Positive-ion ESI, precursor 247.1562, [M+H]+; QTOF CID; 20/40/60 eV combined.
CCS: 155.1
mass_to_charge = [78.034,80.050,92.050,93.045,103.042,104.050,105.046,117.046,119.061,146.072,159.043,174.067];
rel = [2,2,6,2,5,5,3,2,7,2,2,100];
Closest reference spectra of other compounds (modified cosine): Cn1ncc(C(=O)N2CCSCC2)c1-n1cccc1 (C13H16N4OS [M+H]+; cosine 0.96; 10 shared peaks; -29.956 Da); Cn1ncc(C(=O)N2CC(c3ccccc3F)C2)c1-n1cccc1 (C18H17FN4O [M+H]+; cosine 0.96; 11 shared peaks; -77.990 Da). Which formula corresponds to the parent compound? C13H18N4O. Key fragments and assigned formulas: 174.067 C9H8N3O+. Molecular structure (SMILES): CCC(C)NC(=O)c1cnn(C)c1-n1cccc1. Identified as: N-(butan-2-yl)-1-methyl-5-(1H-pyrrol-1-yl)-1H-pyrazole-4-carboxamide.
